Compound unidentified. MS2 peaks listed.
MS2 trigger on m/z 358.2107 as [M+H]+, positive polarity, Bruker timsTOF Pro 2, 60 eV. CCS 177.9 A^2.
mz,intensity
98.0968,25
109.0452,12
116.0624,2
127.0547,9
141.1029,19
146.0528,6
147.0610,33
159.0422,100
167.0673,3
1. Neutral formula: C18H26F3N3O
2. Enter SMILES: CC(Cc1ccccc1C(F)(F)F)N(C)C(=O)NCC1CCNCC1
